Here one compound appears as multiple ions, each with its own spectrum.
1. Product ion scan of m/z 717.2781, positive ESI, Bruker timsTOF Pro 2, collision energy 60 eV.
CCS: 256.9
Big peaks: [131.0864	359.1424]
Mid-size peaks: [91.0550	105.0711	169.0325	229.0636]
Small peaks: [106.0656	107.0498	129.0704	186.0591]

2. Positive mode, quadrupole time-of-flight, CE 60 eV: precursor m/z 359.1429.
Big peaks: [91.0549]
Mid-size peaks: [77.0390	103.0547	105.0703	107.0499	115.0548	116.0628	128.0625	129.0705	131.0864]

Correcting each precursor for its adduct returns 358.1354 from 717.2781 as [2M+H]+, 358.1356 from 359.1429 as [M+H]+.
Question: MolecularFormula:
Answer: C19H22N2O3S
Question: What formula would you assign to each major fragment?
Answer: from the [2M+H]+ precursor, 359.1424 C19H23N2O3S+; 229.0636 C9H13N2O3S+; 131.0864 C10H11+; 105.0711 C8H9+; 91.0550 C7H7+
Question: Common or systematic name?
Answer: 1-[(4-methanesulfonylphenyl)methyl]-3-(3-phenylcyclobutyl)urea
Question: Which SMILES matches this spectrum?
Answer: CS(=O)(=O)c1ccc(CNC(=O)NC2CC(c3ccccc3)C2)cc1
